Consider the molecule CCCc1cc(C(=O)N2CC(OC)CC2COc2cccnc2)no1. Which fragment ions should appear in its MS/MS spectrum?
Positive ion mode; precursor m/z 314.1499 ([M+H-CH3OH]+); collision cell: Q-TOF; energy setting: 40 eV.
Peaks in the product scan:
peaks <- data.frame(mz = c(80.0498, 83.0504, 94.0646, 108.0446, 137.0712, 138.0554, 219.1131, 227.1309),
  intensity = c(7, 5, 4, 18, 6, 100, 53, 6),
  annotation = c("C5H6N+", "C5H7O+", "C6H8N+", "C6H6NO+", "C7H9N2O+", "C7H8NO2+", "C12H15N2O2+", NA))
